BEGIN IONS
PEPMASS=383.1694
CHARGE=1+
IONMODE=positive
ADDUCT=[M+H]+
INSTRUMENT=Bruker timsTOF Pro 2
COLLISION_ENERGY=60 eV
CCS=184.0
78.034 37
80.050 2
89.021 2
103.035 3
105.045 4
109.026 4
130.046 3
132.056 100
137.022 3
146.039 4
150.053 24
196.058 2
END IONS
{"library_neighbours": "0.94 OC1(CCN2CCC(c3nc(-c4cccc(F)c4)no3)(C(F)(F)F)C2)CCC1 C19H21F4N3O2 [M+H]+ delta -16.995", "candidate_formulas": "C18H21F3N4O2 (+1.2 ppm), C21H23FN4S (-1.6 ppm), C17H25F3O6 (+4.7 ppm), C13H24F2N6O3S (+5.9 ppm), C15H25F3N4O2S (-7.6 ppm); 94 CHNOPSFCl formulas within 10 ppm", "formula": "C18H21F3N4O2", "groups": "alcohol, tertiary amine, pyridine, pyrrolidine, trifluoromethyl", "smiles": "FC(F)(F)C1(c2nc(-c3cccnc3)no2)CCN(CCC2(O)CCC2)C1", "name": "1-(2-{3-[3-(pyridin-3-yl)-1,2,4-oxadiazol-5-yl]-3-(trifluoromethyl)pyrrolidin-1-yl}ethyl)cyclobutan-1-ol"}
